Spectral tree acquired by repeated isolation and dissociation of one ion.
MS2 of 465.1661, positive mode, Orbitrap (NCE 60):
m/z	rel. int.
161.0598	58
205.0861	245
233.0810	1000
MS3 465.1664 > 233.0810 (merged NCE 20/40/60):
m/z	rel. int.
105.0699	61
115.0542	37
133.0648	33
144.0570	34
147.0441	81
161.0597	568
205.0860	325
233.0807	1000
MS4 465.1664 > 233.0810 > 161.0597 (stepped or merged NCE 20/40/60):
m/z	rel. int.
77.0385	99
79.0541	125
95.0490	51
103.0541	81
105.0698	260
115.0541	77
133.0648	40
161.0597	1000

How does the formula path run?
C25H25N2O7+ -(C12H12N2O3)-> C13H13O4+ -(C3H4O2)-> C10H9O2+
adduct: [M+H]+
formula: C25H24N2O7
class: Carboxylic acids and derivatives
smiles: COc1cc2oc(=O)c(CC(=O)NC(Cc3c[nH]c4ccccc34)C(=O)O)c(C)c2cc1OC
